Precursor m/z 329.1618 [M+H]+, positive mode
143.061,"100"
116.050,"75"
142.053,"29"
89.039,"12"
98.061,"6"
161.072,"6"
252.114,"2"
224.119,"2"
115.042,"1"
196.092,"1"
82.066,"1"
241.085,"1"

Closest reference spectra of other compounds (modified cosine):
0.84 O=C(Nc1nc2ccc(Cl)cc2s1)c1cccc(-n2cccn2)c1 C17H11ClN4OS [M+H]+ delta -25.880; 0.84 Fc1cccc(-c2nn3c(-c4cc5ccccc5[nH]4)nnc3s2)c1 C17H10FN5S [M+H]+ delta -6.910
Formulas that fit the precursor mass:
C15H25N2O4P (-2.0 ppm), C17H20N4O3 (+3.0 ppm), C13H26ClFN2O4 (-6.1 ppm), C14H21F5N2O (-8.8 ppm); 42 CHNOPSFCl formulas within 10 ppm
Top-ranked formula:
C17H20N4O3
Interpreted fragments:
161.072 C9H9N2O+, 143.061 C9H7N2+, 142.053 C9H6N2+, 98.061 C5H8NO+
Molecular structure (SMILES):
COCC1(C(N)=O)CCCN1C(=O)c1cc(-n2cccc2)ccn1
Name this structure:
2-(methoxymethyl)-1-[4-(1H-pyrrol-1-yl)pyridine-2-carbonyl]pyrrolidine-2-carboxamide
Instrument:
Bruker timsTOF Pro 2
Collision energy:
60 eV
CCS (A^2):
176.8
